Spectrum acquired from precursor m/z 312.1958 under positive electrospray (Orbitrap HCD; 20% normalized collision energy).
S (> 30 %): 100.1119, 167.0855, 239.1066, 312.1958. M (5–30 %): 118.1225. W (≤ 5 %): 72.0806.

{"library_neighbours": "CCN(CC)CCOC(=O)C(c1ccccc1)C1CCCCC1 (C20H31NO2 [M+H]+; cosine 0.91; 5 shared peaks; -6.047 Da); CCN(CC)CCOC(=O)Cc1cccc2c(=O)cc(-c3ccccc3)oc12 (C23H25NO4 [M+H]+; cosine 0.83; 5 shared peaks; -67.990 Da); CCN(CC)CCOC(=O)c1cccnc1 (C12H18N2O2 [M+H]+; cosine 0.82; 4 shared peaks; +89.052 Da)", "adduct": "[M+H]+", "neutral_mass": "311.1885", "candidate_formulas": "C20H25NO2 (0.0 ppm), C15H26ClN5 (+2.7 ppm), C14H31Cl2N3 (-3.1 ppm); 12 CHNOPSFCl formulas within 5 ppm", "formula": "C20H25NO2", "neutral_losses": "C4H11N (diethylamine) to 239.1066", "rdbe": "9", "class": "Benzenoids > Benzene and substituted derivatives > Diphenylmethanes", "smiles": "C(COC(=O)C(c1ccccc1)c1ccccc1)N(CC)CC", "name": "adiphenine"}
